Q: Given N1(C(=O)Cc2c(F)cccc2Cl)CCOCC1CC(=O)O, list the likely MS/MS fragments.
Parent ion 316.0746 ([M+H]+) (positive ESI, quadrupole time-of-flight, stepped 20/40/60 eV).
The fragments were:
> 30 %	86.0606 [C4H8NO+], 143.0068 [C7H5ClF+], 256.0544 [C12H12ClFNO2+]
5–30 %	146.0818 [C6H12NO3+], 298.0645 [C14H14ClFNO3+], 316.0747 [C14H16ClFNO4+]
≤ 5 %	107.0298 [C7H4F+], 214.0439 [C10H10ClFNO+]
